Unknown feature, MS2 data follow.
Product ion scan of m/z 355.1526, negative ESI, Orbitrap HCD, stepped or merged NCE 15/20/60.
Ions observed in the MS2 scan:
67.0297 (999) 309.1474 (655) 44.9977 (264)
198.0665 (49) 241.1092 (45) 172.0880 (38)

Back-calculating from [M+HCOO]-, 355.1526 - 44.9982 yields a neutral mass of 310.1544 Da.
Mass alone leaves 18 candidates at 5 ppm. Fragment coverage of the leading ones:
C8H20ClFN10 -0.3 ppm, 98%
C16H18N6O +0.6 ppm, 100%
C12H23FN2O6 +1.2 ppm, 98%
C13H27FN2OS2 -1.6 ppm, 98%
Rather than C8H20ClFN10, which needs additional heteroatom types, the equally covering C16H18N6O is selected (+0.6 ppm, RDBE 11).
Fragment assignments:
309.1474 C16H17N6O-, loss of formic acid from the adduct (CH2O2)
241.1092 C13H13N4O-, loss of C4H6N2O2
198.0665 C11H8N3O-, loss of C6H11N3O2
172.0880 C10H10N3-, loss of C7H9N3O3
67.0297 C3H3N2-, loss of C14H16N4O3
Assigned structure Cc1cc(NC(=O)Nc2ccc(Cn3ccnc3)cc2)nn1C; molecular formula C16H18N6O.
